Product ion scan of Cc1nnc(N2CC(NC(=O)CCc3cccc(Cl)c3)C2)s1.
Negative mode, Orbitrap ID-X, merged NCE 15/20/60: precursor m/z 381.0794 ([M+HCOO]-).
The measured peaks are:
<peaks>
(41.998,0.033)
(44.998,0.277)
(57.975,0.144)
(67.030,0.044)
(99.002,0.151)
(114.013,0.025)
(140.029,0.028)
(335.074,1.000)
</peaks>
